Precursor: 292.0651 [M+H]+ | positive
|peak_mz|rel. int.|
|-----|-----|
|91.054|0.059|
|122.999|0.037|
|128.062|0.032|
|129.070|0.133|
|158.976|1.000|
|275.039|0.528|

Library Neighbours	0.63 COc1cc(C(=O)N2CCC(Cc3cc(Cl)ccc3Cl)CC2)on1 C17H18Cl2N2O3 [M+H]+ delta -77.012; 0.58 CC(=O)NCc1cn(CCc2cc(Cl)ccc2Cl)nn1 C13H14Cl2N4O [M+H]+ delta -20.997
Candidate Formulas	C6H13Cl2F2N7 (+0.2 ppm), C16H15Cl2N (-1.1 ppm), C7H19ClN3O3PS (+1.7 ppm); 23 CHNOPSFCl formulas within 5 ppm
Formula	C16H15Cl2N
Fragments	275.039 C16H13Cl2+; 158.976 C7H5Cl2+; 129.070 C10H9+; 122.999 C7H4Cl+; 91.054 C7H7+
Diagnostic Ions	91.054 = benzyl/tropylium
Class	Benzenoids > Tetralins
Name	Dasotraline
Smiles	NC1CCC(c2ccc(Cl)c(Cl)c2)c2ccccc21
Instrument	Orbitrap ID-X
Collision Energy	NCE 15/20/60 merged
